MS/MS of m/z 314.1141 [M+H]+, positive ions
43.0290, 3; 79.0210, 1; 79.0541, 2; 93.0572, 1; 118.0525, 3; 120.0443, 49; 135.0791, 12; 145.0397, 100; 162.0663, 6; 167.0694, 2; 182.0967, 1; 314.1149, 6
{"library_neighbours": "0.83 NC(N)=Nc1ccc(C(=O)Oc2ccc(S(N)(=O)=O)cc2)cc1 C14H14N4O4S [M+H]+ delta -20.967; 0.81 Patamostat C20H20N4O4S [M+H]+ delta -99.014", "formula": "C16H15N3O4", "precursor_ion": "C16H16N3O4+", "groups": "carboxylic acid; ester; guanidine; benzene ring", "smiles": "NC(N)=Nc1ccc(C(=O)Oc2ccc(CC(=O)O)cc2)cc1", "instrument": "Orbitrap ID-X", "collision_energy": "NCE 45%"}
